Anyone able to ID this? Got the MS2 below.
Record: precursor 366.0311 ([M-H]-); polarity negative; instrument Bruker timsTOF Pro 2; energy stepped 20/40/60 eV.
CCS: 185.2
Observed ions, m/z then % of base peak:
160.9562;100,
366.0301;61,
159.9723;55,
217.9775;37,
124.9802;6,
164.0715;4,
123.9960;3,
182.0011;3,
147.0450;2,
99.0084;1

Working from [M-H]-: M = 366.0311 + 1.0073 = 367.0384 Da.
How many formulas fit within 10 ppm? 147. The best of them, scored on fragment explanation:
C11H12F3N5O2S2 -0.2 ppm, 100%
C12H12ClF2N3O6 +0.3 ppm, 100%
C17H15Cl2NO4 +1.5 ppm, 100%
C10H12Cl2F5N5 -1.7 ppm, 100%
Coverage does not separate C17H15Cl2NO4 from C10H12Cl2F5N5; the formula is C17H15Cl2NO4 (+1.5 ppm, RDBE 10).
Subformula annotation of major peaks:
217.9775 C8H6Cl2NO2-, loss of C9H8O2
164.0715 C9H10NO2-, loss of C8H4Cl2O2
160.9562 C6H3Cl2O-, loss of C11H11NO3
124.9802 C6H2ClO-, loss of C11H12ClNO3
Possible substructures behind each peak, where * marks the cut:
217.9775 *NC(=O)COc1ccc(Cl)cc1Cl
164.0715 *NC(CC(=O)O)c1ccccc1
160.9562 *Oc1ccc(Cl)cc1Cl
The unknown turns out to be 3-[2-(2,4-dichlorophenoxy)acetamido]-3-phenylpropanoic acid; its formula is C17H15Cl2NO4 and its SMILES is C(Oc1ccc(Cl)cc1Cl)C(=O)NC(CC(=O)O)c1ccccc1.
